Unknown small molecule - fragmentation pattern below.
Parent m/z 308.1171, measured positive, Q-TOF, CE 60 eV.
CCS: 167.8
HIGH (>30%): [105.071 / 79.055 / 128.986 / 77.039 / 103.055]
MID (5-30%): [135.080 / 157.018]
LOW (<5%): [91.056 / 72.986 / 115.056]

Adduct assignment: [M+H]+
What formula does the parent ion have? C15H19ClN3O2+
The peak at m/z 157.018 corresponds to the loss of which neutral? C9H13NO
Chemical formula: C15H18ClN3O2
SMILES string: CCn1ncc(Cl)c1C(=O)NCc1cccc(OC)c1C
